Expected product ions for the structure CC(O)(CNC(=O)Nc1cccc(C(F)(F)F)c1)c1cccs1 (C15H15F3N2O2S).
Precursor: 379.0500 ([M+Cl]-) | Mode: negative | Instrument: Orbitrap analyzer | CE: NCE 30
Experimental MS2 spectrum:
strong (>30%): 182.027 [C8H8NO2S-]
medium (5-30%): 41.998 [CNO-] 160.037
weak (<5%): 98.024 [C4H4NO2-] 174.955 343.073 [C15H14F3N2O2S-]
